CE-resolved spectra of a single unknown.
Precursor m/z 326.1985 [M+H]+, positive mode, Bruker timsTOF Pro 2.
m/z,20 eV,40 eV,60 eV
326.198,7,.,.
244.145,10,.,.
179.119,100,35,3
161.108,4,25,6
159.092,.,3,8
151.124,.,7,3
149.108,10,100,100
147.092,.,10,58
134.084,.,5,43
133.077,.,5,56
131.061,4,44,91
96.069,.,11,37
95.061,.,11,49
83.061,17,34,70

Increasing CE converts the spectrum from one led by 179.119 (C10H15N2O+) to one led by 149.108 (C9H13N2+).
Which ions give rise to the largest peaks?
244.145 C14H18N3O+, 179.119 C10H15N2O+, 161.108 C10H13N2+, 149.108 C9H13N2+, 147.092 C9H11N2+, 134.084 C8H10N2+, 133.077 C8H9N2+, 131.061 C8H7N2+
What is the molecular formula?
C18H23N5O
Propose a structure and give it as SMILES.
Cn1ccnc1C(NCc1ccc2cn[nH]c2c1)C1CCOCC1
What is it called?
[(1H-indazol-6-yl)methyl][(1-methyl-1H-imidazol-2-yl)(oxan-4-yl)methyl]amine
